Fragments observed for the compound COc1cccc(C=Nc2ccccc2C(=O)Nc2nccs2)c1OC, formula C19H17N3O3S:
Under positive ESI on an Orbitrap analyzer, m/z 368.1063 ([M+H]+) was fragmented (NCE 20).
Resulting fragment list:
M/Z: 120.045; 249.070; 268.097; 368.107
Relative intensity: 0.35; 0.09; 1.00; 0.30
ann: C7H6NO+; -; C16H14NO3+; C19H18N3O3S+
